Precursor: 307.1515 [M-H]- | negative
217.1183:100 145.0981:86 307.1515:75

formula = C12H24N2O7
instrument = Orbitrap ID-X
collision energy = 15% (normalized)
